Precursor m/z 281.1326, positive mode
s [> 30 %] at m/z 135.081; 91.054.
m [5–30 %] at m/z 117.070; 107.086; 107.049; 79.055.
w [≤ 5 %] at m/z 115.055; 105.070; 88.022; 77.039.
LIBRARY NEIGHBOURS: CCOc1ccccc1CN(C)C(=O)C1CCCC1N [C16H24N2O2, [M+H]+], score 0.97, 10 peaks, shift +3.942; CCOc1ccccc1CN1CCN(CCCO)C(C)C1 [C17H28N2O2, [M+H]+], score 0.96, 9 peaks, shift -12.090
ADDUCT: [M+H]+
FORMULA: C14H20N2O2S
PRECURSOR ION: C14H21N2O2S+
FRAGMENTS: 135.081 C9H11O+; 117.070 C9H9+; 107.086 C8H11+; 107.049 C7H7O+; 105.070 C8H9+; 91.054 C7H7+; 79.055 C6H7+; 77.039 C6H5+
DIAGNOSTIC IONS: 91.054 = benzyl/tropylium; 77.039 = phenyl
NAME: (4S)-N-[(2-ethoxyphenyl)methyl]-N-methyl-1,3-thiazolidine-4-carboxamide
SMILES: CCOc1ccccc1CN(C)C(=O)C1CSCN1
INSTRUMENT: Bruker timsTOF Pro 2
COLLISION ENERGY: 40 eV
CCS: 163.6
